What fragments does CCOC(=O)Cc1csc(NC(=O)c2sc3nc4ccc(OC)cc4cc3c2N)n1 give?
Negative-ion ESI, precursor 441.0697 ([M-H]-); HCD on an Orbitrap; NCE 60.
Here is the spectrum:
(214.0210 100)
(239.0164 21)
(57.9755 19)
(229.0445 16)
(346.0178 14)
(138.9973 14)
(254.0399 13)
(282.0226 13)
(213.0133 9)
(212.0053 7)
(320.0383 7)
(318.0229 5)
